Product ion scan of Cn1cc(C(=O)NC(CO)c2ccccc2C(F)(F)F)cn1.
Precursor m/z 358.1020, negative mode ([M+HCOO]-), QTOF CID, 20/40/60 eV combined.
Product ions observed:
Abundant: 282.0866 [C13H11F3N3O-]. Less abundant: 180.0327,200.0396,222.0685,242.0728 [C13H9FN3O-],262.0795 [C13H10F2N3O-]. Low abundance: 227.0507,312.0954 [C14H13F3N3O2-].
CCS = 176.1
